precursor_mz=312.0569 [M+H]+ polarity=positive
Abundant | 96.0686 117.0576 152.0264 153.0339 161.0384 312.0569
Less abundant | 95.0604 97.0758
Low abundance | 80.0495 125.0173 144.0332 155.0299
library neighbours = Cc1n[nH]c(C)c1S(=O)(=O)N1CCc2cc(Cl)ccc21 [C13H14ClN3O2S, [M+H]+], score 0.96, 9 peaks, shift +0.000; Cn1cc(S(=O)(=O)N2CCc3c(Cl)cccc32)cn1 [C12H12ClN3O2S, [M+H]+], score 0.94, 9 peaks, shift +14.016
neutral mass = 311.0495
formula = C13H14ClN3O2S
fragments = 152.0264 C8H7ClN+, 117.0576 C8H7N+, 97.0758 C5H9N2+, 96.0686 C5H8N2+, 95.0604 C5H7N2+
groups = aniline nitrogen, sulfonamide, benzene ring, pyrazole, aryl chloride
name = 5-chloro-1-[(1,5-dimethyl-1H-pyrazol-4-yl)sulfonyl]-2,3-dihydro-1H-indole
smiles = Cc1c(S(=O)(=O)N2CCc3cc(Cl)ccc32)cnn1C
instrument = Bruker timsTOF Pro 2
collision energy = 20/40/60 eV combined
ccs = 241.2
